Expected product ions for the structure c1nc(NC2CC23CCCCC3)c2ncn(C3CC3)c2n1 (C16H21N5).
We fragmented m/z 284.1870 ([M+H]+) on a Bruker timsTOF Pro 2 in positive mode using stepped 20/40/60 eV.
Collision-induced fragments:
+++ (over 30%): 176.094	188.094	284.188
++ (5 to 30%): 109.101	136.062	202.109
CCS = 171.5
